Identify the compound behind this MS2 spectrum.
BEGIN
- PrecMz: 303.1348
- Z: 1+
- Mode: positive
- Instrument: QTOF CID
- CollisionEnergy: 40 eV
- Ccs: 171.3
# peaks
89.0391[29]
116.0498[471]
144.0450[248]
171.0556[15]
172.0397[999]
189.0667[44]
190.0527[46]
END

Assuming [M+H]+, what neutral mass results? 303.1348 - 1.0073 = 302.1275 Da.
The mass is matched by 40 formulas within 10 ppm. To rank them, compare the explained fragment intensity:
C14H15FN6O -5.3 ppm, 100%
C16H18N2O4 +2.9 ppm, 98%
C9H18N8O2S +0.6 ppm, 86%
C9H15FN8O3 +8.0 ppm, 84%
Rather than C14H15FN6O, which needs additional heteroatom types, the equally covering C16H18N2O4 is selected (+2.9 ppm, RDBE 9).
Fragment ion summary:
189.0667 C10H9N2O2+, loss of C6H10O2
172.0397 C10H6NO2+, loss of C6H13NO2
144.0450 C9H6NO+, loss of C7H13NO3
116.0498 C8H6N+, loss of C8H13NO4
Fragment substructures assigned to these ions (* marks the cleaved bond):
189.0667 *NC(=O)c1coc(-c2ccccc2)n1
172.0397 *C(=O)c1coc(-c2ccccc2)n1
144.0450 *c1coc(-c2ccccc2)n1
It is 3,3-dimethyl-2-[(2-phenyl-1,3-oxazol-4-yl)formamido]butanoic acid, C16H18N2O4; SMILES string CC(C)(C)C(NC(=O)c1coc(-c2ccccc2)n1)C(=O)O.
